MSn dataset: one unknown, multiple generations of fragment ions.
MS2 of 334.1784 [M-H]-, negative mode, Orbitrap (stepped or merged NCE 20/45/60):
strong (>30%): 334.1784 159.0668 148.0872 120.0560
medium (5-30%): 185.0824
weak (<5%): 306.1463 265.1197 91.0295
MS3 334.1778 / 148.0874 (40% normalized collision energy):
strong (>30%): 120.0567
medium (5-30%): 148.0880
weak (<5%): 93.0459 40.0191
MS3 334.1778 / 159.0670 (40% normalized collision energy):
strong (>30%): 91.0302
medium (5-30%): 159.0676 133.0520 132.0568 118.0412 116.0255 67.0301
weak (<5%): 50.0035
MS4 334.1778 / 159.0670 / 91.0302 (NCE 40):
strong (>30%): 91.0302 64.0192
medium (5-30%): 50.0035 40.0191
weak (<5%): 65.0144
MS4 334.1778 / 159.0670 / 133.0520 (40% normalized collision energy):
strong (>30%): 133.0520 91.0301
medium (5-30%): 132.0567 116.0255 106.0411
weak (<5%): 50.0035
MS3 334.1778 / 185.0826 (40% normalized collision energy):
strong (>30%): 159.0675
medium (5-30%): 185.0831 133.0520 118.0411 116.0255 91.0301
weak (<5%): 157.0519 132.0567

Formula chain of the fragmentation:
C18H20N7-, minus C10H10N4 gives C8H10N3-
C18H20N7-, minus C10H13N3 gives C8H7N4-, minus C3H4N2 gives C5H3N2-
C18H20N7-, minus C10H13N3 gives C8H7N4-, minus C2H2 gives C6H5N4-
C18H20N7-, minus C8H11N3 gives C10H9N4-
{"formula": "C18H21N7", "smiles": "c1(N2CCN(c3ncnc4cc[nH]c34)CC2)cc(C2CCC2)ncn1"}
